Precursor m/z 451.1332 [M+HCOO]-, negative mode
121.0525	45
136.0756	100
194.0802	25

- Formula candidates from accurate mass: C23H22N2O3S (-0.3 ppm), C22H24ClFO4 (+0.7 ppm), C13H27ClN2O10 (-1.0 ppm), C15H30Cl2FN2O3P (-1.3 ppm); 89 CHNOPSFCl formulas within 5 ppm
- What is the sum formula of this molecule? C23H22N2O3S
- Which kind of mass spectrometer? Orbitrap ID-X
- CE: NCE 30%
